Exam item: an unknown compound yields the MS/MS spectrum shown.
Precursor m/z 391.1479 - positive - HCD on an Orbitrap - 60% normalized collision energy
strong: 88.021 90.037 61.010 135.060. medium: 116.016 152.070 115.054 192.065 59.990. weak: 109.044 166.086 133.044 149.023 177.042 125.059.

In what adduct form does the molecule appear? [M+H]+
Exact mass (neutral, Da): 390.1413
Composition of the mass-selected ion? C20H24FN2O3S+
Fragment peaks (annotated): 192.065 C10H10NO3+; 152.070 C8H10NO2+; 135.060 C9H8F+; 116.016 C4H6NOS+; 115.054 C9H7+; 90.037 C3H8NS+; 88.021 C3H6NS+; 61.010 C2H5S+
What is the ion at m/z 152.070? C8H10NO2+
Which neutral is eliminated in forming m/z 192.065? C10H14FNS
Anything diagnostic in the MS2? 109.044 = fluorobenzyl
Formula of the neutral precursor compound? C20H23FN2O3S
Unsaturation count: 10
What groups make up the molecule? methoxy, urea, thioether, benzene ring, aryl fluoride
Top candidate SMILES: COc1ccc(NC(=O)N2CCSC(c3ccccc3F)CC2)cc1OC
Which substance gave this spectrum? N-(3,4-dimethoxyphenyl)-7-(2-fluorophenyl)-1,4-thiazepane-4-carboxamide
